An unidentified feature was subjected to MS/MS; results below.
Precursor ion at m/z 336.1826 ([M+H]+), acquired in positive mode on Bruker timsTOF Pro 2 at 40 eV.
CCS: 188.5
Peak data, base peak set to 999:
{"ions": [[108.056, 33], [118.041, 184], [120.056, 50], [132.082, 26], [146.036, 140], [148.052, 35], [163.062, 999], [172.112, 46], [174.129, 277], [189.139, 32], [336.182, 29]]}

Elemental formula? C19H21N5O
Molecular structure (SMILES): CC(NC(=O)c1ccc2nncn2c1)c1cccc(N2CCCC2)c1
Compound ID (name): N-{1-[3-(pyrrolidin-1-yl)phenyl]ethyl}-[1,2,4]triazolo[4,3-a]pyridine-6-carboxamide
